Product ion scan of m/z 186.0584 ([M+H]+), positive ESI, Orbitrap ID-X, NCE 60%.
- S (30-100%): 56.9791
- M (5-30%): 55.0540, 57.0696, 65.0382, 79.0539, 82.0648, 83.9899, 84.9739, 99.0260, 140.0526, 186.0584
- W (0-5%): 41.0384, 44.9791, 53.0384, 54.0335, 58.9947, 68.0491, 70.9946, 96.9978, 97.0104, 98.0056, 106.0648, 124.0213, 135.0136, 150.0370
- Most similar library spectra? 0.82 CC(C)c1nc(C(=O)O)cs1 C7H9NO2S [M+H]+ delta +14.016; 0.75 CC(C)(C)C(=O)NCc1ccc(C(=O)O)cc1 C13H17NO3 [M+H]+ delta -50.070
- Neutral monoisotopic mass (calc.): 185.0510
- Formulas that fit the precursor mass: C8H11NO2S (+0.4 ppm), C6H5F2N5 (-1.0 ppm)
- Best-fit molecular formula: C8H11NO2S
- Exercise: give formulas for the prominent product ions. 140.0526 C7H10NS+, 83.9899 C3H2NS+, 57.0696 C4H9+, 55.0540 C4H7+
- Which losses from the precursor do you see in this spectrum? CH2O2 (formic acid (or H2O + CO)) to 140.0526
- Can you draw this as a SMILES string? CC(C)Cc1nc(C(=O)O)cs1
